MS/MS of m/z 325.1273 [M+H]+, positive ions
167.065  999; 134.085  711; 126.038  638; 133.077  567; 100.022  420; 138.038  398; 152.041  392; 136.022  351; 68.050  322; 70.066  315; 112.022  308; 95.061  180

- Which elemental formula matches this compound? C13H20N6S2
- List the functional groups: thioether, thiazole
- Enter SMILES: CC(C)n1c(N)nnc1SCc1csc(N(C)C2CC2)n1
- MS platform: Bruker timsTOF Pro 2
- Energy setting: 40 eV
- Collision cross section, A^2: 173.2
